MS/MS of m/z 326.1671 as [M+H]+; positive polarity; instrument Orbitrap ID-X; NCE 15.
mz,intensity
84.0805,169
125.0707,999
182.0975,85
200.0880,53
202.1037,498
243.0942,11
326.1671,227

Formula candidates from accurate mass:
C21H24ClN (+0.3 ppm), C16H21F2N3O2 (-1.1 ppm), C19H20FN3O (+2.4 ppm), C11H19N9O3 (-3.9 ppm); 17 CHNOPSFCl formulas within 5 ppm
So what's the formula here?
C16H21F2N3O2
Determine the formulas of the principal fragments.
202.1037 C10H14F2NO+; 125.0707 C6H9N2O+; 84.0805 C5H10N+
Inferred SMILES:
CCc1cnc(OC2CCN(C(=O)C3CC(F)(F)C3)CC2)nc1
